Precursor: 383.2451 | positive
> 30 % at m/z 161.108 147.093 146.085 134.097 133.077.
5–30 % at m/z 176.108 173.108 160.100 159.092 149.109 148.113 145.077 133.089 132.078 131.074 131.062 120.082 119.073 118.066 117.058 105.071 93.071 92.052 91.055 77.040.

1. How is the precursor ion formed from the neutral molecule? [M+H]+
2. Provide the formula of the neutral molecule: C22H30N4O2
3. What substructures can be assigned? amide, aniline nitrogen, benzene ring, imidazole
4. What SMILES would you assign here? C1CC2(CCO1)c1ncn(C)c1CCN2C(=O)CCc1cccc(N(C)C)c1
5. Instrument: Bruker timsTOF Pro 2
6. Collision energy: 60 eV
7. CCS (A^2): 189.8
